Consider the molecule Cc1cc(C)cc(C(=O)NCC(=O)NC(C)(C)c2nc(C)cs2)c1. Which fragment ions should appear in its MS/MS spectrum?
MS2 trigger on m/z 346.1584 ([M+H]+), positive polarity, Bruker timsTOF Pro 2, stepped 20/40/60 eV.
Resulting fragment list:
strong (>30%): 140.0538
medium (5-30%): 133.0657 346.1587 105.0706 190.0869
weak (<5%): 73.0110 157.0800 100.0222 104.0539
CCS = 184.3
